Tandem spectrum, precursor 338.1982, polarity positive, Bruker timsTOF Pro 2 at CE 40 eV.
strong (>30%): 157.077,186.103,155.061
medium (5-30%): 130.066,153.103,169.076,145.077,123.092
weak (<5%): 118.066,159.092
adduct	[M+H]+
formula	C19H23N5O
smiles	Cn1nccc1C1OCCC1CNCc1ccccc1-n1ccnc1
